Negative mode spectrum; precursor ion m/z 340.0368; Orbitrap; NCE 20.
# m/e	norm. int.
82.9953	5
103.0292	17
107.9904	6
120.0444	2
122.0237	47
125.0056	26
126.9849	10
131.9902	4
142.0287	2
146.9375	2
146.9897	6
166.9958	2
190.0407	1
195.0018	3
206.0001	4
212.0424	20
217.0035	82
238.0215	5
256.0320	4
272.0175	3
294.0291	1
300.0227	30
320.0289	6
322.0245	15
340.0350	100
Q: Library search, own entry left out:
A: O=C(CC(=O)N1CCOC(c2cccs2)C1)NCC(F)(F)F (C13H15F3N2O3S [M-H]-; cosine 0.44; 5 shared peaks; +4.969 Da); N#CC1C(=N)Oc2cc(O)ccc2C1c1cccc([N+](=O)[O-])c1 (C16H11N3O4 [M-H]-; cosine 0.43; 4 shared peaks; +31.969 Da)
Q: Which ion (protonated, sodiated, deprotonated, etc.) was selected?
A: [M-H]-
Q: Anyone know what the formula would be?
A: C14H10F3N3O2S
Q: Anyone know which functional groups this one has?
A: amide; ketone; pyridine; thiophene; trifluoromethyl
Q: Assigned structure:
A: O=C(NN=C(CC(=O)c1cccs1)C(F)(F)F)c1cccnc1
